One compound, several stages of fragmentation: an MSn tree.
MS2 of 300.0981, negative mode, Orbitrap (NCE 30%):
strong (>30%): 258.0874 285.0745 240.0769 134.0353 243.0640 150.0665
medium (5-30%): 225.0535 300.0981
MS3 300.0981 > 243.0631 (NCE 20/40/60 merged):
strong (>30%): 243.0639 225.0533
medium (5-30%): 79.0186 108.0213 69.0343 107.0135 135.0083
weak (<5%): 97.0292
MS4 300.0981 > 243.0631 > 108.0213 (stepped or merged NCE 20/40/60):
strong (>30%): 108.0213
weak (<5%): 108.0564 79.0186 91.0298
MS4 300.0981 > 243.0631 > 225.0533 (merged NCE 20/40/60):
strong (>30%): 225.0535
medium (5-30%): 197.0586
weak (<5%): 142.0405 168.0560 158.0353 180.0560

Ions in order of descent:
C15H14N3O4- -(C3H5O)-> C12H9N3O3- -(H2O)-> C12H7N3O2-
- Ionized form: [M-H]-
- Which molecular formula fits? C15H15N3O4
- Proposed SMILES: COc1ccc(Oc2ncccc2NC(C)=O)c(C(N)=O)c1
